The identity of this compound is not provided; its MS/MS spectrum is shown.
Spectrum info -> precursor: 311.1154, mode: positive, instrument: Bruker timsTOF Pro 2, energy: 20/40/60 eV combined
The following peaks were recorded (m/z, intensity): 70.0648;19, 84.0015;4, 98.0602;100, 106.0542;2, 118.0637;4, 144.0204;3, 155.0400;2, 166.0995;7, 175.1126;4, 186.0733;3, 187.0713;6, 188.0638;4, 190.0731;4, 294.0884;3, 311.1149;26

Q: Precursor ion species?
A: [M+H]+
Q: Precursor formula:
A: C15H20ClN2O3+
Q: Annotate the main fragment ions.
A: 294.0884 C15H17ClNO3+, 190.0731 C10H10N2O2+, 118.0637 C8H8N+, 98.0602 C5H8NO+, 70.0648 C4H8N+
Q: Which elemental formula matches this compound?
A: C15H19ClN2O3
Q: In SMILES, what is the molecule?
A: CC(C)Oc1ccc(NC(=O)C2CCCC(=O)N2)c(Cl)c1
